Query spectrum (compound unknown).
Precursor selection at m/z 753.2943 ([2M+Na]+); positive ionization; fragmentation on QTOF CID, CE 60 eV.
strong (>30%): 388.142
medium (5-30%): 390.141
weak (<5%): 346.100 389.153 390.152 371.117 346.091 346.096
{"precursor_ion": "C32H46N10NaO6S2+", "formula": "C16H23N5O3S", "rdbe": "8", "groups": "sulfonamide; urea; benzene ring; pyrazole", "smiles": "Cc1nn(C(C)C)c(C)c1S(=O)(=O)NCc1cccc(NC(N)=O)c1"}
